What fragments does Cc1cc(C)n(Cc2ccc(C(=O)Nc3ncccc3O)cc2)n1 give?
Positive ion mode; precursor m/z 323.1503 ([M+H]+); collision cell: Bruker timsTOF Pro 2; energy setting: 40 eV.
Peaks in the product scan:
m/e:
89.0387 90.0466 105.0341 107.0605 109.0399 118.0415 121.0405 185.1077 199.0872 209.0717 213.1027 227.0821
Int.:
5 30 19 31 7 100 6 50 72 9 10 32
Ion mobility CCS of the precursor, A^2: 187.3
